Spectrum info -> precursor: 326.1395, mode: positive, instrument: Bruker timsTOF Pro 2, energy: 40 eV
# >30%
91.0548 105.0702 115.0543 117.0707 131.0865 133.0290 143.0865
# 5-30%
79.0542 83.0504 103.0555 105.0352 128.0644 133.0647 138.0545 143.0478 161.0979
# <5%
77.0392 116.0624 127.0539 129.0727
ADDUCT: [M+H]+
PRECURSOR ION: C19H20NO4+
FRAGMENTS: 143.0865 C11H11+, 131.0865 C10H11+, 117.0707 C9H9+, 105.0702 C8H9+, 91.0548 C7H7+
FORMULA: C19H19NO4
RDBE: 11
SMILES: O=C(O)c1cccc(NC(=O)C2(c3ccccc3)CCOCC2)c1
